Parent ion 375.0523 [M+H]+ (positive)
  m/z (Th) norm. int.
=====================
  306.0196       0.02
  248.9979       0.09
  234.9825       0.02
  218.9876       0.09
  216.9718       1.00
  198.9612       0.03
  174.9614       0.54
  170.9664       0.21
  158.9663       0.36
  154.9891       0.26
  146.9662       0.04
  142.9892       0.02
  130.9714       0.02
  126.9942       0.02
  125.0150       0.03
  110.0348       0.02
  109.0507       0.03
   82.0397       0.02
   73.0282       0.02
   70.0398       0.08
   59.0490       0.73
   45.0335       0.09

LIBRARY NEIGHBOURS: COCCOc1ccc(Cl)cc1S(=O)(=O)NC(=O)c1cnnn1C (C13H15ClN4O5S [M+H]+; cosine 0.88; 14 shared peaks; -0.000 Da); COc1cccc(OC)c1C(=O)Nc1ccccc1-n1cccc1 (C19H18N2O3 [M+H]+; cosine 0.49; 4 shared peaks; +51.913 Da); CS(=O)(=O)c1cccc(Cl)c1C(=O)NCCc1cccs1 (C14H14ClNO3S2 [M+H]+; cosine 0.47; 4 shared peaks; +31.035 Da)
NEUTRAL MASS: 374.0452
FORMULA: C13H15ClN4O5S
FRAGMENTS: 216.9718 C8H6ClO3S+, 174.9614 C6H4ClO2S+, 170.9664 C7H4ClOS+, 158.9663 C6H4ClOS+, 59.0490 C3H7O+
SMILES: COCCOc1ccc(Cl)cc1S(=O)(=O)NC(=O)Cn1cncn1
INSTRUMENT: Orbitrap ID-X
COLLISION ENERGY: NCE 30
